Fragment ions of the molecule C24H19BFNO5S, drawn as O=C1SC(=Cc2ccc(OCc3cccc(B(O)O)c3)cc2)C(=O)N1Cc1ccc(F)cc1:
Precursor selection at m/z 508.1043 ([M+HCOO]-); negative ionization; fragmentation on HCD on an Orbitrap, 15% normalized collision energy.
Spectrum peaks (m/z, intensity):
• 44.998,100
• 311.055,12
• 402.132,38 "C23H18BFNO4-"
• 418.107,18 "C23H18BFNO3S-"
• 462.099,18 "C24H18BFNO5S-"
• 508.104,19
